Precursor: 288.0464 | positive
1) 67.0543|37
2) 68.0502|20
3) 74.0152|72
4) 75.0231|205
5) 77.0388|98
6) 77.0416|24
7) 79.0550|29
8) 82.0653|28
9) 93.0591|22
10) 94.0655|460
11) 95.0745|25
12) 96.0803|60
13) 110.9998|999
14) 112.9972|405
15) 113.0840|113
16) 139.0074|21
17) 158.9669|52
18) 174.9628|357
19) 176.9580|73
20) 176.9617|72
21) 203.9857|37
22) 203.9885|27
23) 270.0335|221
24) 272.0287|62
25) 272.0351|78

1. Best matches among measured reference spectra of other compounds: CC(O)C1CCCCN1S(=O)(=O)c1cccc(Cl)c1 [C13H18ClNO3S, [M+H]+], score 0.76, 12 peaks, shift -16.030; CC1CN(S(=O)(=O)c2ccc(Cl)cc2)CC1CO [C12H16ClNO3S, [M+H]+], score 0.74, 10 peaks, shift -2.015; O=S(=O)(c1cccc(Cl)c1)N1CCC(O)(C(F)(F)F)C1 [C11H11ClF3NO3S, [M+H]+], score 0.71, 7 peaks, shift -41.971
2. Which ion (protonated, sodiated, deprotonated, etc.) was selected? [M+H]+
3. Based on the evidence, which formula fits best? C12H14ClNO3S
4. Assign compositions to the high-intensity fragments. 270.0335 C12H13ClNO2S+, 174.9628 C6H4ClO2S+, 113.0840 C6H11NO+, 110.9998 C6H4Cl+, 94.0655 C6H8N+, 77.0388 C6H5+, 75.0231 C6H3+, 74.0152 C6H2+
5. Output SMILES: O=S(=O)(c1cccc(Cl)c1)N1CC(O)C2(CC2)C1
6. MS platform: Bruker timsTOF Pro 2
7. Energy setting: 20/40/60 eV combined
8. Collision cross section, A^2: 159.5
